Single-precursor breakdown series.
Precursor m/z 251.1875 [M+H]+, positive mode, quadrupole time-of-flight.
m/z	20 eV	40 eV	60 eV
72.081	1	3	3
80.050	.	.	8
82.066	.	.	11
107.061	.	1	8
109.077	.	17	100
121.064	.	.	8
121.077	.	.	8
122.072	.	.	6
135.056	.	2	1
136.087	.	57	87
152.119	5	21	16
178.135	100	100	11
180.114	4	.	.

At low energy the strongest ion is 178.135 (C10H16N3+), but at high energy 109.077 (C6H9N2+) outgrows it.
Major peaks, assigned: 178.135 C10H16N3+; 152.119 C8H14N3+; 136.087 C7H10N3+; 109.077 C6H9N2+; 82.066 C5H8N+. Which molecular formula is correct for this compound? C13H22N4O. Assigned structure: CCCN1CCc2c(cnn2C)C1C(=O)N(C)C.
